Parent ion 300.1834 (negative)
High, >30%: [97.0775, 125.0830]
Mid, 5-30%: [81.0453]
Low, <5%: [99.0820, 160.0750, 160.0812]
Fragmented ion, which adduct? [M-H]-
What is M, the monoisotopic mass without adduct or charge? 301.1903
Candidate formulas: C16H23N5O (+1.4 ppm), C15H27NO5 (+5.8 ppm), C10H25F2N5O3 (-6.2 ppm); 10 CHNOPSFCl formulas within 10 ppm
Formula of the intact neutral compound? C16H23N5O
Annotated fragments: 125.0830 C5H9N4-
Predicted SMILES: Cc1cc(C)c(NC(=O)Cn2nnnc2C(C)(C)C)c(C)c1
MS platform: Bruker timsTOF Pro 2
CE: 60 eV
Collision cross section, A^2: 180.7
